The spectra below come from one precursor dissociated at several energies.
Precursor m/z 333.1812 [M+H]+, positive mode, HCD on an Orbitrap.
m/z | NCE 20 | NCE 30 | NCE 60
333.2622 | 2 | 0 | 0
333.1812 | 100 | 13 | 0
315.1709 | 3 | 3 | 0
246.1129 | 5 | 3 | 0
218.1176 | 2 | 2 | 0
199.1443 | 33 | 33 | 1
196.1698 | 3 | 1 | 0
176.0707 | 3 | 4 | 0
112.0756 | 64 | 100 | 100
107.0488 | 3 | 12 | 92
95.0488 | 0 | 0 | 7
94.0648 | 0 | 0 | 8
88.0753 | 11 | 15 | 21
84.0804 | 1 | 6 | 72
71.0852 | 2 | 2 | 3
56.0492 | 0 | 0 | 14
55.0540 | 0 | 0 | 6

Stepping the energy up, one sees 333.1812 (C18H25N2O4+) lose its lead to 112.0756 (C6H10NO+).
FORMULA: C18H24N2O4
SMILES: O=C(Cc1cccc(O)c1)N1CCC(C(=O)N2CCOCC2)CC1
NAME: 2-(3-hydroxyphenyl)-1-[4-(morpholine-4-carbonyl)piperidin-1-yl]ethan-1-one
